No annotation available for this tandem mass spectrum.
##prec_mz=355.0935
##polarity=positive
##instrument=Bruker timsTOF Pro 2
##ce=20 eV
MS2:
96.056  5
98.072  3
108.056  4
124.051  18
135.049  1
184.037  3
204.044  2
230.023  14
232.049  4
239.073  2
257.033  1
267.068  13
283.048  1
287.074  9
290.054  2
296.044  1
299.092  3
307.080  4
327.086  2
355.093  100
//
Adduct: [M+H]+. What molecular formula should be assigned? C14H10F4N6O. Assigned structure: Cn1cc(NC(=O)c2nnn(-c3ccc(F)cc3)c2C(F)(F)F)cn1.
